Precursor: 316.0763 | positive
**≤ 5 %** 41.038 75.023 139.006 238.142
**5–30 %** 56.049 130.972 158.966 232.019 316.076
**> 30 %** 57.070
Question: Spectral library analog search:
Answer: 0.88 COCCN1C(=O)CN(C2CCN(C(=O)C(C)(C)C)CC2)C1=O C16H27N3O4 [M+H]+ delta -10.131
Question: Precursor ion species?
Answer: [M+H]+
Question: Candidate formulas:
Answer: C10H16F3N3OS2 (+1.1 ppm), C14H18ClNO3S (-1.8 ppm), C7H9F4N7O3 (-4.1 ppm), C7H14F5N3O3S (+4.5 ppm); 31 CHNOPSFCl formulas within 5 ppm
Question: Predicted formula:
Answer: C14H18ClNO3S
Question: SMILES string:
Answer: CC(C)(C)C(=O)N1CC(S(=O)(=O)c2ccc(Cl)cc2)C1
Question: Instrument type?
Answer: Orbitrap ID-X, MSn scans merged into one pseudo-MS2
Question: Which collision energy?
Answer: stepped or merged NCE 20/30/40/60
